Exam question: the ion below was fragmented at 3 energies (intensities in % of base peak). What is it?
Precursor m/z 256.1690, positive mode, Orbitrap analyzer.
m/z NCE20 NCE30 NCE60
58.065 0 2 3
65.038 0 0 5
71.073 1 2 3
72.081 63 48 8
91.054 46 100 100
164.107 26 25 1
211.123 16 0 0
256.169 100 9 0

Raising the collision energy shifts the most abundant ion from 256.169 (C17H22NO+) to 91.054 (C7H7+).
adduct	[M]+
formula	C17H22NO+
class	Benzenoids > Benzene and substituted derivatives > Phenylmethylamines
smiles	C[N+](C)(CCOc1ccccc1)Cc1ccccc1
name	Bephenium
